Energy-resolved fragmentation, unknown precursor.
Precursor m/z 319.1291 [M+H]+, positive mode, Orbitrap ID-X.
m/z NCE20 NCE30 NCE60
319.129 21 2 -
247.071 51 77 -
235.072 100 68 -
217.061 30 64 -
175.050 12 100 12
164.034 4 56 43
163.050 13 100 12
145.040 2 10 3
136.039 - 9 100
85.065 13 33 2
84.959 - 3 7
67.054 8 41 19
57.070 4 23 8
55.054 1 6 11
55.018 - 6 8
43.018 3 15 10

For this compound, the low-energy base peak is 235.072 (C11H11N2O4+) and the high-energy base peak is 136.039 (C7H6NO2+).
{"formula": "C16H18N2O5", "smiles": "O=C(O)CCN(C(=O)c1nccc2occc12)C1CCOCC1"}
